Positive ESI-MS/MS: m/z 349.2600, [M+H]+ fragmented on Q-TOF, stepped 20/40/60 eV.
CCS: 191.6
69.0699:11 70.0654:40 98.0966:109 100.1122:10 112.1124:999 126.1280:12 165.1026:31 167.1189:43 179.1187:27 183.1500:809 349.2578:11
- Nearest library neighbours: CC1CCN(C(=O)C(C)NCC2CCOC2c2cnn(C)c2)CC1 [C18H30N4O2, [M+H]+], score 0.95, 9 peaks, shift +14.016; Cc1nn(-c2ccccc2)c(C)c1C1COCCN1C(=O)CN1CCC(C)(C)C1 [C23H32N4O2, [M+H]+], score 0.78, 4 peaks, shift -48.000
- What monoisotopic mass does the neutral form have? 348.2525
- Molecular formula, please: C19H32N4O2
- Annotate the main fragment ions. 183.1500 C10H19N2O+; 167.1189 C9H15N2O+; 165.1026 C9H13N2O+; 112.1124 C7H14N+; 98.0966 C6H12N+; 70.0654 C4H8N+
- What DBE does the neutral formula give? 6
- Output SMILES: CCn1cc(C2OCCC2CNC(C)C(=O)N2CCC(C)CC2)cn1
